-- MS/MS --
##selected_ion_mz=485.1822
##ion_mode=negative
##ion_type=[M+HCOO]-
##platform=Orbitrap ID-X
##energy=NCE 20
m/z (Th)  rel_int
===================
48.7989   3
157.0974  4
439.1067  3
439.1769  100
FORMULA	C18H28N6O5S
FRAGMENTS	439.1769 C18H27N6O5S-
SMILES	COCCN1CCN(C(=O)Nc2ccc(N3CCN(S(C)(=O)=O)CC3)nc2)CC1=O
